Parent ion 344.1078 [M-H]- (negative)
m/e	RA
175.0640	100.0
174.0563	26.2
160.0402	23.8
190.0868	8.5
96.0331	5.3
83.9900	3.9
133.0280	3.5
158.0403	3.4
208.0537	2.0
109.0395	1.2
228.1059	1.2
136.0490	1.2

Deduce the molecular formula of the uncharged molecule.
C17H19N3O3S
Assigned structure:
COc1cccc2cc(C(C)NC(=O)NC(C)c3nccs3)oc12
Instrument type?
Bruker timsTOF Pro 2
Energy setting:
40 eV
CCS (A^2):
184.9
